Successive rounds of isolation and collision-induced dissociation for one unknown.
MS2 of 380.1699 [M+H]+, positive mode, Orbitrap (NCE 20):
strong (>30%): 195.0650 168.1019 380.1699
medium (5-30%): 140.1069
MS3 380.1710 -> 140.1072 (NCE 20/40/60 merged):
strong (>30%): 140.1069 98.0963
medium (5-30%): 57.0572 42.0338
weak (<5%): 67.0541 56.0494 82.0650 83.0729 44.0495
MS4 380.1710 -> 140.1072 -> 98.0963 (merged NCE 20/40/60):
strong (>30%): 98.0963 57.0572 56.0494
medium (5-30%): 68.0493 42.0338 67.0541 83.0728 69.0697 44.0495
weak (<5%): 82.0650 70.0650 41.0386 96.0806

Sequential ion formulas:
C19H26NO7+ -(C11H12O6)-> C8H14NO+ -(C2H2O)-> C6H12N+
Best-fit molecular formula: C19H25NO7. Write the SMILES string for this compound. CN1C2CCC1CC(OC(=O)c1cc(OC)c(OC)c(OC)c1)(C(=O)O)C2.
